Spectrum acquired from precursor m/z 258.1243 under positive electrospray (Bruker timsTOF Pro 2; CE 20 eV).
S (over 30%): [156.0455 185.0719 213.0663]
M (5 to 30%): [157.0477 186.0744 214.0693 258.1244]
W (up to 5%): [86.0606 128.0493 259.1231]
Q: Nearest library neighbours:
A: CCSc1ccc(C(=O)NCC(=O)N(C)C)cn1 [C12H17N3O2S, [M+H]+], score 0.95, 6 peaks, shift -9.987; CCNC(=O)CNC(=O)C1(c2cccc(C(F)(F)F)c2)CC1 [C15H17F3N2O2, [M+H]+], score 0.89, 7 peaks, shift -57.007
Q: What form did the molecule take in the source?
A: [M+H]+
Q: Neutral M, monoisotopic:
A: 257.1164
Q: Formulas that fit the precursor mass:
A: C9H18F3N3S (-1.3 ppm), C8H21Cl2N5 (-1.5 ppm), C14H15N3O2 (+2.3 ppm), C13H20ClNO2 (-4.8 ppm); 16 CHNOPSFCl formulas within 10 ppm
Q: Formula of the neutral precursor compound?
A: C14H15N3O2
Q: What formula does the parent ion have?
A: C14H16N3O2+
Q: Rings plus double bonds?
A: 9
Q: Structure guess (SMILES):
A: CN(C)C(=O)CNC(=O)c1cncc2ccccc12
